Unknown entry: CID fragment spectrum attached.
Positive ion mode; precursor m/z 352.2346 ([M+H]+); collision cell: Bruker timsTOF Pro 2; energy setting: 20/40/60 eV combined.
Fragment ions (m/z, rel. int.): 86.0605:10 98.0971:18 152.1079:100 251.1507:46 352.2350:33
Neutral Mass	351.2270
Precursor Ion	C17H30N5O3+
Fragments	251.1507 C12H19N4O2+; 152.1079 C9H14NO+; 98.0971 C6H12N+
Formula	C17H29N5O3
Rdbe	6
Groups	amide; methoxy; tertiary amine; pyrrolidine
Smiles	COC1CCN(C2CCCC2N(C)C(=O)CCn2ncn(C)c2=O)C1
